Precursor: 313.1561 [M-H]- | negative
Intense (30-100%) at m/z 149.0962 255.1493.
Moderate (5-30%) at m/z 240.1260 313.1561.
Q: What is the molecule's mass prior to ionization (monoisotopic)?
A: 314.1630
Q: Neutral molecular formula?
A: C18H22N2O3
Q: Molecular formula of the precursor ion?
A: C18H21N2O3-
Q: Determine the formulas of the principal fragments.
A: 255.1493 C16H19N2O-; 240.1260 C15H16N2O-; 149.0962 C10H13O-
Q: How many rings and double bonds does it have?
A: 9
Q: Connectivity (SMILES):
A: COc1ccc(NC(=O)COc2ccc(C(C)(C)C)cc2)cn1
Q: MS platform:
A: Orbitrap ID-X
Q: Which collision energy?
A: stepped or merged NCE 20/30/60
